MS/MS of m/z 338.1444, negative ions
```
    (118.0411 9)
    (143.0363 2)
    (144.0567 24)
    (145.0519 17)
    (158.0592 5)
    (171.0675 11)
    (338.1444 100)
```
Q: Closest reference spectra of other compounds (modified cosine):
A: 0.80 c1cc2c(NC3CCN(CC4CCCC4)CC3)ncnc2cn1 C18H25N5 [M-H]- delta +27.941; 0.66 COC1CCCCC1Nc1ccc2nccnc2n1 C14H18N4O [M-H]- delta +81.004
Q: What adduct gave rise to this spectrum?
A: [M-H]-
Q: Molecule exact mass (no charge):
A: 339.1518
Q: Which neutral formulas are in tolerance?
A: C10H22F5N5S (+0.2 ppm), C18H21N5S (-0.3 ppm), C19H27Cl2N (-1.1 ppm); 21 CHNOPSFCl formulas within 5 ppm
Q: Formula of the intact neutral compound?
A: C18H21N5S
Q: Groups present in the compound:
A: tertiary amine; pyridine; piperidine; thiophene; pyrimidine
Q: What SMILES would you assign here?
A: c1ccsc1C1CCN(CCNc2ncnc3cnccc23)CC1
Q: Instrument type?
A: Orbitrap ID-X, MSn scans merged into one pseudo-MS2
Q: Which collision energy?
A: stepped or merged NCE 20/40/45/60
